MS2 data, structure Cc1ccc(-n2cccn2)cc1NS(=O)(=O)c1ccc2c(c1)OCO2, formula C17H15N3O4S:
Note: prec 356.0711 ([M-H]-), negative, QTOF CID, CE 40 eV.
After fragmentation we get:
m/z,I,Annotation
184.991,1000,C7H5O4S-
121.030,634,C7H5O2-
156.997,327,C6H5O3S-
356.071,216,C17H14N3O4S-
172.088,141,C10H10N3-
93.034,132,C6H5O-
91.018,130,C6H3O-
328.076,70,C16H14N3O3S-
171.080,60,
137.025,39,
92.026,37,
108.021,31,
264.115,24,
120.022,24,
263.106,22,
Collision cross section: 181.2
